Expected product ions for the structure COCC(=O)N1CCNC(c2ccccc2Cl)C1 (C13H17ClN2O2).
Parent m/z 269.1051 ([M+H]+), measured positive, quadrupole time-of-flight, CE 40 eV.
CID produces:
m=103.0549 i=95
m=115.0548 i=63
m=116.0707 i=999
m=119.0731 i=84
m=125.0158 i=178
m=128.0624 i=51
m=130.0656 i=144
m=131.0731 i=61
m=137.0159 i=66
m=139.0314 i=98
m=144.0811 i=101
m=149.0156 i=46
m=154.0423 i=103
m=166.0425 i=71
m=192.0576 i=45
